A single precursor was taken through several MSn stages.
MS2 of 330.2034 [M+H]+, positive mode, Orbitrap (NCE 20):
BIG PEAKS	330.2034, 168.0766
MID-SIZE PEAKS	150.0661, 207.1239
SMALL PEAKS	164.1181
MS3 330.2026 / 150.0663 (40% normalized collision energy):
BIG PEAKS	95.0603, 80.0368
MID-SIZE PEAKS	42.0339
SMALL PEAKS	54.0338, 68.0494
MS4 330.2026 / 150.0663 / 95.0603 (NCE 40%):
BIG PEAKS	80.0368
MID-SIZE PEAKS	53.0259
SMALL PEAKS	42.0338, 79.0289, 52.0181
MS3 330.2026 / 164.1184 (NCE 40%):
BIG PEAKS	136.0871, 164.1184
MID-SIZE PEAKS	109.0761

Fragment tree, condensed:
C16H24N7O+, minus C9H16N4 gives C7H8N3O+, minus C2HNO gives C5H7N2+
C16H24N7O+, minus C7H10N4O gives C9H14N3+
Formula	C16H23N7O
Smiles	C1CCC(c2nncn2CC)CN1C(=O)c1cnc(N(C)C)cn1
Name	5-[3-(4-ethyl-4H-1,2,4-triazol-3-yl)piperidine-1-carbonyl]-N,N-dimethylpyrazin-2-amine
